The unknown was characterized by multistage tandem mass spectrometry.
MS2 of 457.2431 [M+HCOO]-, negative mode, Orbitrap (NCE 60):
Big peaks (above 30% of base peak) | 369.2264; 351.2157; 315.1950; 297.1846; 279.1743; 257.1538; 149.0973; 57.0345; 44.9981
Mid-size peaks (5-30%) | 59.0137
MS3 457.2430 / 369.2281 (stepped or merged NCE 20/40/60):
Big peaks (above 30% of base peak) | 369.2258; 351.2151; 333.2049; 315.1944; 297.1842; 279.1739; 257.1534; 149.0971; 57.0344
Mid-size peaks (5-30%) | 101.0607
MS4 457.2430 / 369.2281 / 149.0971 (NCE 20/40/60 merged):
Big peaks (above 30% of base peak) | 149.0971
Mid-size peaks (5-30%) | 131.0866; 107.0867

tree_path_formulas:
C23H37O9-, minus C3H4O3 gives C20H33O6-, minus C10H20O5 gives C10H13O-
1. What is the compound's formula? C22H36O7
2. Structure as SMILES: CC(=O)OC1C2CCC3C(C)(O)C4CC(O)C(C)(C)C4(O)C(O)CC13CC2(C)O
3. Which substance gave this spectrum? Grayanotoxin i
